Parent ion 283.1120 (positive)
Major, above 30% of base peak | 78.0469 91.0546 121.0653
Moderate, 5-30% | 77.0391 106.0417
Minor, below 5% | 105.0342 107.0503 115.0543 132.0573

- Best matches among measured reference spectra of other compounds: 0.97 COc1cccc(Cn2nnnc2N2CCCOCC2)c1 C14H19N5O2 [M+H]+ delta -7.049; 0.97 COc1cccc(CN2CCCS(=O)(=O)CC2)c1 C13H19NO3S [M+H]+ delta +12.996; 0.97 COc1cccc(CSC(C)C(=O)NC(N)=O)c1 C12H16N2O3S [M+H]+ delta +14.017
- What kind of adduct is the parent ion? [M+H]+
- Candidate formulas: C13H18N2O3S (+3.2 ppm), C16H14F4 (+5.5 ppm), C14H11FN6 (+6.4 ppm), C7H19N6O2PS (+6.9 ppm); 31 CHNOPSFCl formulas within 10 ppm
- Formula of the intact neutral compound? C13H18N2O3S
- What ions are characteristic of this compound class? 91.0546 = benzyl/tropylium, 77.0391 = phenyl
- Note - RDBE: 6
- What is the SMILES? CNC(=O)NC(=O)C(C)SCc1cccc(OC)c1
- MS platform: Bruker timsTOF Pro 2
- Which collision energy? 60 eV
- Collision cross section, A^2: 155.5
